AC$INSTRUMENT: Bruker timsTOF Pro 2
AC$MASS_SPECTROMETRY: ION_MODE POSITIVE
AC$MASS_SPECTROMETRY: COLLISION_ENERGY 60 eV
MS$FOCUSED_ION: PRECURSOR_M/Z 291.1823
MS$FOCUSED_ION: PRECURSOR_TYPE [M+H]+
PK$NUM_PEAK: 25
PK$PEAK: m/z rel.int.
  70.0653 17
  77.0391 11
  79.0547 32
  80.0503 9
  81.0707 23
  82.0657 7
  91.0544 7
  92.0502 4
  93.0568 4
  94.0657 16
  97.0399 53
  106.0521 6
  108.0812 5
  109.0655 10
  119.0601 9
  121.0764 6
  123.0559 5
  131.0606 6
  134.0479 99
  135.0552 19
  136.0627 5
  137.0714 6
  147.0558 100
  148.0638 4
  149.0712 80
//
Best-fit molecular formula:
C15H22N4O2
Canonical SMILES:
NC1CCCC1CC(=O)N1CCCC1c1ccc(O)nn1
